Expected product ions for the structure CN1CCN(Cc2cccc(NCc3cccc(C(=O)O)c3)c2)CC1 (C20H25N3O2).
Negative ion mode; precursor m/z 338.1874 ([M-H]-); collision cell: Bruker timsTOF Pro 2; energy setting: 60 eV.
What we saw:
strong (>30%): 105.0577 204.1503
medium (5-30%): 106.0661
CCS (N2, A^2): 187.0
